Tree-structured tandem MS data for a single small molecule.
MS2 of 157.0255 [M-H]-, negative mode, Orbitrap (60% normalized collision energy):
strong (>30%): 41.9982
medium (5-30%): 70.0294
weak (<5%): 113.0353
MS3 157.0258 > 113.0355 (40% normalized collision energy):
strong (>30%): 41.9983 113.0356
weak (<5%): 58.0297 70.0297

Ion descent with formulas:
C5H5N2O4- -(CO2)-> C4H5N2O2-
Assigned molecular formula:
C5H6N2O4
Class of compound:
Amino acids, peptides, and analogues
Candidate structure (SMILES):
O=C1CC(C(=O)O)NC(=O)N1
Compound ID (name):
L-Dihydroorotic acid
In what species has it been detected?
Homo sapiens, Escherichia coli
